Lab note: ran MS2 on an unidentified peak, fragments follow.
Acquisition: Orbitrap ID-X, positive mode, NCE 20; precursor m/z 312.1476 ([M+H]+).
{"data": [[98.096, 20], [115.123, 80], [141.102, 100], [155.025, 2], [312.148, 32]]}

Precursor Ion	C15H23ClN3O2+
Formula	C15H22ClN3O2
Groups	methoxy; tertiary amine; urea; benzene ring; pyrrolidine; aryl chloride
Smiles	COc1cc(Cl)ccc1CNC(=O)NCC1CCCN1C
